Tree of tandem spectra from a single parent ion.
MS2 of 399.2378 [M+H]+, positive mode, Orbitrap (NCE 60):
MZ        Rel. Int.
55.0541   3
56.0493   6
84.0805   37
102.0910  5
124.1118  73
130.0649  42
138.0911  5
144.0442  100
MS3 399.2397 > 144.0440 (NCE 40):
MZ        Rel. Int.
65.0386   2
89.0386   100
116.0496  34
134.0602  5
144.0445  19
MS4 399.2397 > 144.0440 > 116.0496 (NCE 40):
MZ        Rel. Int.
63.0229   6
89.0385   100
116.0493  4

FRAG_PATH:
C22H31N4O3+ -(C13H25N3O2)-> C9H6NO+ -(CO)-> C8H6N+
Formula: C22H30N4O3
Smiles: C1CN(C(=O)CCNC(=O)c2cc3ccccc3[nH]2)CCC1N1CCC(C)(O)C1
